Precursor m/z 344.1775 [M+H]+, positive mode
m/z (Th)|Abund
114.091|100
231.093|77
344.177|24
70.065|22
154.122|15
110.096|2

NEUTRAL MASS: 343.1696
FORMULA: C19H22FN3O2
FRAGMENTS: 231.093 C13H12FN2O+, 114.091 C6H12NO+, 70.065 C4H8N+
SMILES: O=C(NCC1CCN1C1CCOCC1)c1cc(F)c2ncccc2c1
INSTRUMENT: Orbitrap ID-X
COLLISION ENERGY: NCE 20
